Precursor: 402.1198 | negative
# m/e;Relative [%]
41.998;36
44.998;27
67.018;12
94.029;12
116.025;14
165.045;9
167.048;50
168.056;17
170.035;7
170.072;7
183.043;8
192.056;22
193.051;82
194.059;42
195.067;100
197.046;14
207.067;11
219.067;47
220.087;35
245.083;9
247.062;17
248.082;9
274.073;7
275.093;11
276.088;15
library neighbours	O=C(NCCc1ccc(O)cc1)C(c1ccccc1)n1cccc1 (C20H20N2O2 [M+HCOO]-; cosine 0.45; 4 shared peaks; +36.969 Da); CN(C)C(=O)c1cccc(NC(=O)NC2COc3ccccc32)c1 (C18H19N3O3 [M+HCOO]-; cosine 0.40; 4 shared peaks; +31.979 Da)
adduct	[M+HCOO]-
formula	C20H15N5O2
fragments	276.088 C15H10N5O-, 247.062 C14H7N4O-, 197.046 C10H5N4O-, 192.056 C12H6N3-, 168.056 C10H6N3-, 167.048 C10H5N3-, 67.018 C4H3O-, 41.998 CNO-
smiles	C#CCNC(=O)c1cc(-c2cccnc2)nc2c1cnn2Cc1ccco1
instrument	Orbitrap ID-X
collision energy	60% (normalized)
